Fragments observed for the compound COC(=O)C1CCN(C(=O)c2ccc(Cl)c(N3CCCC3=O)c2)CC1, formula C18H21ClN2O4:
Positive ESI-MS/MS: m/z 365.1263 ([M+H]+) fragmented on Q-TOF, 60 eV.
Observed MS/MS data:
130.0660 (5), 138.0114 (4), 157.0527 (5), 158.0607 (100), 159.0322 (11), 166.0060 (4), 186.0562 (28), 222.0327 (16)
CCS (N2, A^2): 186.1
